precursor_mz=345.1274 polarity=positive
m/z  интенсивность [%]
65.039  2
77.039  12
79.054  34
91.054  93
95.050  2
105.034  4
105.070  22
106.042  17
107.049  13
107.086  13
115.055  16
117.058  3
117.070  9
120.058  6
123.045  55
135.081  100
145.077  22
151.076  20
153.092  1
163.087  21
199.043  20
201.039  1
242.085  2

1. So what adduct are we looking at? [M+H]+
2. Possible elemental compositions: C18H20N2O3S (+1.9 ppm), C23H17FO2 (-3.3 ppm), C17H23Cl2FN2 (-6.1 ppm), C18H17FN2O4 (+8.4 ppm); 81 CHNOPSFCl formulas within 10 ppm
3. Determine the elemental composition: C18H20N2O3S
4. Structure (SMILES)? c1(C)cc(S(=O)(=O)N2CCN=C2c2ccccc2)ccc1OCC
5. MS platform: Bruker timsTOF Pro 2
6. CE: 40 eV
7. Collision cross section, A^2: 178.4
